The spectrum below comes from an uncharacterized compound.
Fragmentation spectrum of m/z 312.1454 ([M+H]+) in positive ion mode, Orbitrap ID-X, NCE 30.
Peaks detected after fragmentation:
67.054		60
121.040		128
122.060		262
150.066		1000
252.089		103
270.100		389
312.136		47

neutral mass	311.1382
precursor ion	C16H18N5O2+
fragments	270.100 C13H12N5O2+, 252.089 C13H10N5O+, 150.066 C7H8N3O+, 121.040 C6H5N2O+
formula	C16H17N5O2
smiles	CC(C)n1nc(-c2ccco2)cc1NC(=O)Cc1cncnc1
